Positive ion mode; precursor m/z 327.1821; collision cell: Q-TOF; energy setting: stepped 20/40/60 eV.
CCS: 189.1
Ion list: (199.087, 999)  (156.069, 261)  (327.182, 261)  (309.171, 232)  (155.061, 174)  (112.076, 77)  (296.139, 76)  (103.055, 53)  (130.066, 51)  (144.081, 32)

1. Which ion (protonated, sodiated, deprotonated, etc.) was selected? [M+H]+
2. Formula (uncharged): C18H22N4O2
3. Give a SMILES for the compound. Cc1ccc(-n2nc(C(=O)NC3CCC(=O)N(C)C3)cc2C)cc1
